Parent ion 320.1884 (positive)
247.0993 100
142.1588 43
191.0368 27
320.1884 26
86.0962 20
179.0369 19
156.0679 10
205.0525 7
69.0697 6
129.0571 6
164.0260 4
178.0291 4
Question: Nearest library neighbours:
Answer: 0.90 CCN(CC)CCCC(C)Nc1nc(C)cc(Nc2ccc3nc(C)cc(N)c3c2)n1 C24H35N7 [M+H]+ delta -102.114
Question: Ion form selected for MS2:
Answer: [M+H]+
Question: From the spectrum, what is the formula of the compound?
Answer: C18H26ClN3
Question: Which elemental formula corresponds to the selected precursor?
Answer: C18H27ClN3+
Question: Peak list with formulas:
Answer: 247.0993 C14H16ClN2+, 205.0525 C11H10ClN2+, 191.0368 C10H8ClN2+, 179.0369 C9H8ClN2+, 156.0679 C10H8N2+, 142.1588 C9H20N+, 86.0962 C5H12N+, 69.0697 C5H9+
Question: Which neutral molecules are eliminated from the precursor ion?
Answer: C4H11N (diethylamine) to 247.0993
Question: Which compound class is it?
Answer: Quinolines and derivatives / Aminoquinolines and derivatives
Question: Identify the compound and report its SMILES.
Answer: CCN(CC)CCCC(C)Nc1ccnc2cc(Cl)ccc12
Question: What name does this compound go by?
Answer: Chloroquine
Question: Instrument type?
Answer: Orbitrap ID-X, MSn scans merged into one pseudo-MS2
Question: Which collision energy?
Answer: NCE 20/30/40/60 merged
